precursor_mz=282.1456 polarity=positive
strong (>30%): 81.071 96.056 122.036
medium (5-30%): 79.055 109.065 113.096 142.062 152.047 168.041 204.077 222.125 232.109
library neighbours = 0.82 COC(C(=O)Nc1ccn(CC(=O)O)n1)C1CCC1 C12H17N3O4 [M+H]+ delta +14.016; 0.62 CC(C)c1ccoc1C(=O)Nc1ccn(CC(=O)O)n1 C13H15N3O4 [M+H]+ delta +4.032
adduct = [M+H]+
neutral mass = 281.1376
candidate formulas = C14H15N7 (-2.0 ppm), C13H19N3O4 (+2.7 ppm), C13H20ClN5 (-8.5 ppm); 17 CHNOPSFCl formulas within 10 ppm
formula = C13H19N3O4
precursor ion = C13H20N3O4+
smiles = O=C(O)Cn1ccc(NC(=O)C2(OC)CCCCC2)n1
name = 2-[3-(1-methoxycyclohexaneamido)-1H-pyrazol-1-yl]acetic acid
instrument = Bruker timsTOF Pro 2
collision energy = 40 eV
ccs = 169.2
